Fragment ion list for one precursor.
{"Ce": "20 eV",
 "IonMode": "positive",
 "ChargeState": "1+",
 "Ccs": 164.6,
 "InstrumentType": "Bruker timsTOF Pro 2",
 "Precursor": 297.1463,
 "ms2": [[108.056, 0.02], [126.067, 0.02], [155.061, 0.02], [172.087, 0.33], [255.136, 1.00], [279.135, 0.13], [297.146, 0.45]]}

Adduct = [M+H]+
Neutral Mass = 296.1386
Fragments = 279.135 C15H15N6+, 255.136 C13H15N6+, 172.087 C10H10N3+
Formula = C15H16N6O
Groups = amide, aniline nitrogen, nitrile, pyridine, pyrrolidine, pyrazole
Name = N-{1-[1-(3-cyanopyridin-2-yl)pyrrolidin-3-yl]-1H-pyrazol-3-yl}acetamide
Smiles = CC(=O)Nc1ccn(C2CCN(c3ncccc3C#N)C2)n1
